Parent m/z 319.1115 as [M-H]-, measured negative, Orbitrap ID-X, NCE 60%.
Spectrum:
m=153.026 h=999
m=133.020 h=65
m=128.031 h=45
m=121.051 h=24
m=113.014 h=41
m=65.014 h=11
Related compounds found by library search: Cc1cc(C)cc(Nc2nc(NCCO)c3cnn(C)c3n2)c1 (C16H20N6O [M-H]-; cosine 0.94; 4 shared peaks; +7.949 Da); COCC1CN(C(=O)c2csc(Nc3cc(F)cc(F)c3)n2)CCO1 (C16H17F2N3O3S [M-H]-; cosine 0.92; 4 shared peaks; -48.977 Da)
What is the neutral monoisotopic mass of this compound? 320.1197
Formula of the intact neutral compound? C14H14F2N6O
Which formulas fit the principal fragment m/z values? 128.031 C6H4F2N-
Identify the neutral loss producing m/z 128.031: C8H9N5O
Molecular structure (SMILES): Cn1ncc2c(NCCO)nc(Nc3ccc(F)c(F)c3)nc21
